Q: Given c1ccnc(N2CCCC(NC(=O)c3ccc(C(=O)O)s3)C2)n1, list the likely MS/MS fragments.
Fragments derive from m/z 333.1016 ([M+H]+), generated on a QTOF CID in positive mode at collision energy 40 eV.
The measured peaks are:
79.0298	0.027
96.0561	0.029
108.0563	0.400
110.9908	0.048
134.0719	0.652
154.9804	0.323
160.0875	0.026
162.1033	1.000
238.0542	0.039
